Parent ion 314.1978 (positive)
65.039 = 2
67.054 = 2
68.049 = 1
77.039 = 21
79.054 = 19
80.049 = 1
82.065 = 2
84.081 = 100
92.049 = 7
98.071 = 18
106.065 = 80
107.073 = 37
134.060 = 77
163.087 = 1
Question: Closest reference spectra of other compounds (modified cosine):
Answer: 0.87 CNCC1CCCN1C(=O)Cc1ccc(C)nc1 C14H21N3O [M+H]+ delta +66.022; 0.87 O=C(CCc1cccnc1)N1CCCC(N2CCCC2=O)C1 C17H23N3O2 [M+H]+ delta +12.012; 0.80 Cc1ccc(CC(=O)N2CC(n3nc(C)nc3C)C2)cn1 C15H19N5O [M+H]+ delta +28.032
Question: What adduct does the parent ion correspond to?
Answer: [M+H]+
Question: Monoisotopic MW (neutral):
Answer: 313.1903
Question: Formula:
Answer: C17H23N5O
Question: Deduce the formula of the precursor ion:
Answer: C17H24N5O+
Question: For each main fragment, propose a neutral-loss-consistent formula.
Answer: 134.060 C8H8NO+; 106.065 C7H8N+; 84.081 C5H10N+
Question: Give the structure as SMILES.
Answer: Cc1ccc(CC(=O)N2CCCC(n3nc(C)nc3C)C2)cn1
Question: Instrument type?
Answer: Bruker timsTOF Pro 2
Question: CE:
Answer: 60 eV
Question: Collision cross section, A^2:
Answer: 172.2
